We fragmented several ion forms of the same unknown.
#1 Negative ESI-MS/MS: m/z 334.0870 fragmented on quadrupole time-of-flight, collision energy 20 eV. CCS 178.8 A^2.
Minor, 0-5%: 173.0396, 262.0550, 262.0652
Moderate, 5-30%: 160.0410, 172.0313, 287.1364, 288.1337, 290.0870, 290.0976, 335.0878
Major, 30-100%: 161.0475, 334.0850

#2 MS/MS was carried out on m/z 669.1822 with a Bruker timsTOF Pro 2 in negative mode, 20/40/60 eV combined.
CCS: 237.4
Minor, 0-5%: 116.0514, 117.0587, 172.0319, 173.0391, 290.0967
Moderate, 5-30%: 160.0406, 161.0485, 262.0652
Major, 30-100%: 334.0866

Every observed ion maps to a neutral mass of 335.0943 from 334.0870 as [M-H]-; 335.0947 from 669.1822 as [2M-H]-.
Formula: C15H17N3O4S
Fragments: from the [M-H]- precursor, 290.0976 C14H16N3O2S-; 262.0652 C12H12N3O2S-; 172.0313 C6H8N2O2S-; 161.0475 C9H7NO2-; 160.0410 C9H6NO2-
Name: 1-[(1-ethyl-2-methyl-1H-imidazol-4-yl)sulfonyl]-2,3-dihydro-1H-indole-5-carboxylic acid
Smiles: CCn1cc(S(=O)(=O)N2CCc3cc(C(=O)O)ccc32)nc1C
